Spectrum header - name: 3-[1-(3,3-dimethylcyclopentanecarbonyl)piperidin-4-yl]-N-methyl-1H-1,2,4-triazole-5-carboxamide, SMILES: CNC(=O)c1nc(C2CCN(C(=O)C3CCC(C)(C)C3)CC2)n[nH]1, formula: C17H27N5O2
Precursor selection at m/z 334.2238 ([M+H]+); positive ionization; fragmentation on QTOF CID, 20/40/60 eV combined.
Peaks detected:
strong (>30%): 210.135 [C9H16N5O+] 334.224 [C17H28N5O2+]
medium (5-30%): 97.102 [C7H13+] 123.092 179.093 [C8H11N4O+]
weak (<5%): 94.066 [C6H8N+] 95.073 [C6H9N+] 208.120 [C9H14N5O+]
CCS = 178.7
